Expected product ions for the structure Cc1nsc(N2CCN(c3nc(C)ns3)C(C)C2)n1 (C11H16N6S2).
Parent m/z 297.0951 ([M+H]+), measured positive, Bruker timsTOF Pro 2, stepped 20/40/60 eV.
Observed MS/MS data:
297.0958 100 = C11H17N6S2+
239.0424 5
224.0967 5
182.0756 9 = C8H12N3S+
156.0598 13 = C6H10N3S+
142.0438 20 = C5H8N3S+
141.0491 9 = C6H9N2S+
115.0326 7
101.0169 11 = C3H5N2S+
88.0213 5
74.0063 6
73.0107 5
